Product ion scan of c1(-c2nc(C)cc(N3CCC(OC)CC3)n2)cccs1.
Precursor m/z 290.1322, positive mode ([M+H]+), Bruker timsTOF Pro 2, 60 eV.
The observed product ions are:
**tall [above 30% of base peak]** 110.0064, 134.0064, 175.0332, 204.0596
**medium [5-30%]** 80.0494, 177.0294, 177.0468, 206.0566, 216.0591, 218.0743, 230.0749, 258.1046
CCS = 169.1
